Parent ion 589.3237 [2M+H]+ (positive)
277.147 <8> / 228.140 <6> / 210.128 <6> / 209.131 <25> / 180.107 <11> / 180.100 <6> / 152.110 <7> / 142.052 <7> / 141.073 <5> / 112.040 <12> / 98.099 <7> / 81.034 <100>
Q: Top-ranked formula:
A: C15H22N2O4
Q: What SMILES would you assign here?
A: CCC(C)(O)CNC(=O)C1CC(=O)N(Cc2ccco2)C1
Q: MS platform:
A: Bruker timsTOF Pro 2
Q: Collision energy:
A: 60 eV
Q: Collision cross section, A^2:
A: 237.8
